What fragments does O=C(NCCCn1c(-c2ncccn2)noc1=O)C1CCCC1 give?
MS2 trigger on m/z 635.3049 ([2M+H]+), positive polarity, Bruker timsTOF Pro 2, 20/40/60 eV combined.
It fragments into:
# big peaks
318.1565 [C15H20N5O3+], 222.0992 [C9H12N5O2+]
# small peaks
154.1254, 97.0645 [C6H9O+], 205.0716 [C9H9N4O2+]
